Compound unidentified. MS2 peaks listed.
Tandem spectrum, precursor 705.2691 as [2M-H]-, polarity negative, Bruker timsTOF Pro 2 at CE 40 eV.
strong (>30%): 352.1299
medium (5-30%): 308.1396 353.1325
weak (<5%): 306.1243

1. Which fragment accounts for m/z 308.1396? C18H18N3O2-
2. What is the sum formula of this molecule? C19H19N3O4
3. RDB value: 12
4. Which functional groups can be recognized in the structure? carboxylic acid; amide; benzene ring; pyridine; piperidine
5. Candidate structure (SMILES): O=C(Nc1cccc(C(=O)N2CCCCC2C(=O)O)c1)c1cccnc1
6. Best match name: (2S)-1-[3-(pyridine-3-amido)benzoyl]piperidine-2-carboxylic acid
